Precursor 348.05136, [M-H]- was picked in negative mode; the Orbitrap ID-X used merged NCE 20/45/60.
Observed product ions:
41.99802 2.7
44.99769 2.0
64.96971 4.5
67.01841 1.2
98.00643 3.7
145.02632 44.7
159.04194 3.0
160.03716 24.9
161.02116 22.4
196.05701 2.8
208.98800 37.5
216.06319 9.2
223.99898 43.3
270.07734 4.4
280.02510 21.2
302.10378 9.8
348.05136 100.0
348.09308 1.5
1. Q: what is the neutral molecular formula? C14H14F3NO4S
2. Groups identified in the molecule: alcohol; sulfonamide; benzene ring; furan; trifluoromethyl
3. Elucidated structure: CC(O)(CNS(=O)(=O)c1ccc(C(F)(F)F)cc1)c1ccco1
